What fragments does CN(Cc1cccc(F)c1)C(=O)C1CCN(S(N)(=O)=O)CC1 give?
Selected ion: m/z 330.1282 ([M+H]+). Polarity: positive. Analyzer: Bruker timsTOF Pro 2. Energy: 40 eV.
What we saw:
80.050;4 = C5H6N+
82.065;54 = C5H8N+
84.081;21 = C5H10N+
109.007;6
109.045;100 = C7H6F+
112.076;9 = C6H10NO+
140.088;10 = C8H11FN+
163.054;30
